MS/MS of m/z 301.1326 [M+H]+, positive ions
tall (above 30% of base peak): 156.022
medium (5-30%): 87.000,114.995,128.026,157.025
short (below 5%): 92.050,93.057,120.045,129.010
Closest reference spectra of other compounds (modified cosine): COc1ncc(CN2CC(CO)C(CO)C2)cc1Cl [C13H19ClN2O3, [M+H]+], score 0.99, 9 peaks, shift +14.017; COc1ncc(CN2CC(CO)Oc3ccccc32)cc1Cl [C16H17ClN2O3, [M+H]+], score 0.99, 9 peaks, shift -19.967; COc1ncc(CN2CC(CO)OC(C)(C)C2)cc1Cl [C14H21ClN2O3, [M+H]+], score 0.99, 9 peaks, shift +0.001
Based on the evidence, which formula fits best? C14H21ClN2O3
Can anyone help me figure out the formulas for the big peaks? 156.022 C7H7ClNO+; 128.026 C6H7ClN+
Molecular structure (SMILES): COc1ncc(CN2CCCC(CO)(OC)C2)cc1Cl
So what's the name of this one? {1-[(5-chloro-6-methoxypyridin-3-yl)methyl]-3-methoxypiperidin-3-yl}methanol
Which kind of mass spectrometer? Bruker timsTOF Pro 2
Which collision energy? 40 eV
